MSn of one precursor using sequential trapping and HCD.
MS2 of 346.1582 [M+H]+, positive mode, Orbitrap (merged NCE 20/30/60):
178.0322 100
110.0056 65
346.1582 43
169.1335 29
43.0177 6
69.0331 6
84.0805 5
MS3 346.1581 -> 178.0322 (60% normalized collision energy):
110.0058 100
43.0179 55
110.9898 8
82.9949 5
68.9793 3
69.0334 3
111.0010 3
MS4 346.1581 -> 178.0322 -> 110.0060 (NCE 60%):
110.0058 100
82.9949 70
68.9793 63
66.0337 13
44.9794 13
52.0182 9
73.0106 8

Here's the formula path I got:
C18H24N3O2S+ -(C9H16N2O)-> C9H8NOS+
{"formula": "C18H23N3O2S", "smiles": "Cc1oc(-c2ccsc2)nc1CN1CCC(N2CCCC2=O)CC1"}
